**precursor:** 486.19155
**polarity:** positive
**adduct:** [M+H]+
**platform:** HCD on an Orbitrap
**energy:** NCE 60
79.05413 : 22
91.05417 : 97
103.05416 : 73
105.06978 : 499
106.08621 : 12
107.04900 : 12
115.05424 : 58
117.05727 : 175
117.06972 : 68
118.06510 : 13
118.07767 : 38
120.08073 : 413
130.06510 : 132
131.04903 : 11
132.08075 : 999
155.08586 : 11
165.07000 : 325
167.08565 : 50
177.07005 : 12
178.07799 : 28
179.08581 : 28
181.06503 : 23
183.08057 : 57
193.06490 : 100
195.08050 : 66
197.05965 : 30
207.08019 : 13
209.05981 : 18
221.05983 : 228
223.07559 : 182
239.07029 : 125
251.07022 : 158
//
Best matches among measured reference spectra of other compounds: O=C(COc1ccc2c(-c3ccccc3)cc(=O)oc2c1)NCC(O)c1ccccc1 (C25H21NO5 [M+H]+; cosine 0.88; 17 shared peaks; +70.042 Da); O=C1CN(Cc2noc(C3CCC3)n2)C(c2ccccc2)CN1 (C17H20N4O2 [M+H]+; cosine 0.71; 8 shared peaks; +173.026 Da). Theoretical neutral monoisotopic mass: 485.1838. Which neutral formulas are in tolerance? C29H27NO6 (+0.9 ppm), C27H29F2NO3S (+1.3 ppm), C19H28FN7O5S (-2.9 ppm), C16H32ClN7O6S (+4.0 ppm), C19H29Cl2N9O2 (+4.4 ppm); 132 CHNOPSFCl formulas within 5 ppm. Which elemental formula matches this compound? C29H27NO6. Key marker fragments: 120.08073 = phenylalanine immonium, 91.05417 = benzyl/tropylium. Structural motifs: ester, amide, benzene ring. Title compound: EiM07-30168. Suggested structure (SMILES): o1c(=O)cc(-c2ccccc2)c2ccc(OCC(=O)NC(Cc3ccccc3)C(=O)OC(C)C)cc12.
